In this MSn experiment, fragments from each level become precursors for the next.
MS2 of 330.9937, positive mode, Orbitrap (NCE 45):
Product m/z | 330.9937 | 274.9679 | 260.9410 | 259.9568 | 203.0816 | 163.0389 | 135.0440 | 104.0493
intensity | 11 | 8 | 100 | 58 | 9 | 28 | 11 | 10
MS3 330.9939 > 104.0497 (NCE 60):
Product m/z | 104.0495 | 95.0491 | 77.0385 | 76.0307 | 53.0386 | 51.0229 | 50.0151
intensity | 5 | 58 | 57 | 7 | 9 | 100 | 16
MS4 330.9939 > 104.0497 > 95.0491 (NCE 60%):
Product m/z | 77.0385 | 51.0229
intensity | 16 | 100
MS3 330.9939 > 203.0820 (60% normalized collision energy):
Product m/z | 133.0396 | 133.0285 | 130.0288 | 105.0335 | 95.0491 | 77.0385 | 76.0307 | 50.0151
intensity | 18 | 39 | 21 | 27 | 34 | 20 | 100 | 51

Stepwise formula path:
C11H12IN2O2+ -(HI)-> C11H11N2O2+
ADDUCT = [M+H]+
FORMULA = C11H11IN2O2
SMILES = CCc1nnc(-c2ccc(OC)c(I)c2)o1
